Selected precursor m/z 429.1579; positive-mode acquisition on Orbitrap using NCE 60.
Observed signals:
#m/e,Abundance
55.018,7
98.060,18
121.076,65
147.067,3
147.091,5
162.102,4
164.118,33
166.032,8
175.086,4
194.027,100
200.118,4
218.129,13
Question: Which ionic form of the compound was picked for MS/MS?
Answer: [M+H]+
Question: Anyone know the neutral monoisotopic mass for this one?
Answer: 428.1518
Question: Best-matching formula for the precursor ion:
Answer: C21H25N4O4S+
Question: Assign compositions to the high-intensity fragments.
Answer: 218.129 C12H16N3O+; 194.027 C9H8NO2S+; 166.032 C8H8NOS+; 164.118 C9H14N3+; 147.091 C9H11N2+; 121.076 C7H9N2+; 98.060 C5H8NO+; 55.018 C3H3O+
Question: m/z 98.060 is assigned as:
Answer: C5H8NO+
Question: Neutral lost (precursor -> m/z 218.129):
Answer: C9H9NO3S
Question: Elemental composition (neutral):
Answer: C21H24N4O4S
Question: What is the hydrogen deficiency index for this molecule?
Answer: 12
Question: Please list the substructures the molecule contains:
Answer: amide, lactam, aniline nitrogen, benzene ring, pyridine, piperazine
Question: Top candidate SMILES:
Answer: CN1C(=O)Cc2cc(S(=O)(=O)CCC(=O)N3CCN(c4ccccn4)CC3)ccc21
Question: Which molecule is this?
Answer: 1-METHYL-5-{3-OXO-3-[4-(PYRIDIN-2-YL)PIPERAZIN-1-YL]PROPANESULFONYL}-2,3-DIHYDRO-1H-INDOL-2-ONE
